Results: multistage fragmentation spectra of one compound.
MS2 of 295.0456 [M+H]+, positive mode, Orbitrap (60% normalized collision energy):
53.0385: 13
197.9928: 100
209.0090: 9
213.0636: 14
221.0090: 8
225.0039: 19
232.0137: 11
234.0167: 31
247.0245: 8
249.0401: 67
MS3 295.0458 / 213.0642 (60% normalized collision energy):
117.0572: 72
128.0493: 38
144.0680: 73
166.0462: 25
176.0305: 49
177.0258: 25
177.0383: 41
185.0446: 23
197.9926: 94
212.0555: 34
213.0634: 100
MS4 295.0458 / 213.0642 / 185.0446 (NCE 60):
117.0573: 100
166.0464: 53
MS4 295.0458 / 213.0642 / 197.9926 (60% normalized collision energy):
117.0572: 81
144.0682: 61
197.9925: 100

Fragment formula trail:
C11H11ClF3N2O2+, minus CH3ClO2 gives C10H8F3N2+, minus CH2N gives C9H6F3N+
formula	C11H10ClF3N2O2
smiles	O=C(O)C1CCCN1c1ncc(C(F)(F)F)cc1Cl
